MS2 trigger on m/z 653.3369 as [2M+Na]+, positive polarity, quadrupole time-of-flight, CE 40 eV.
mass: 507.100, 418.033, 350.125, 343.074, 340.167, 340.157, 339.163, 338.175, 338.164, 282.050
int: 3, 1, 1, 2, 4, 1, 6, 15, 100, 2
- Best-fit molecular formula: C18H22FN3O
- Assigned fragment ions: 338.164 C18H22FN3NaO+
